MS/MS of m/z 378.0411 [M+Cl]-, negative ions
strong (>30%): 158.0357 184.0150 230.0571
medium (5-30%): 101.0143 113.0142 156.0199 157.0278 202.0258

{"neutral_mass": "343.0724", "formula": "C17H14ClN3O3", "fragments": "230.0571 C11H8N3O3-, 184.0150 C9H2N3O2-, 158.0357 C8H4N3O-", "smiles": "c1ccc(C(=O)Nc2ccn3ncc(C(=O)OCC)c3c2)c(Cl)c1", "instrument": "Orbitrap ID-X", "collision_energy": "60% (normalized)"}
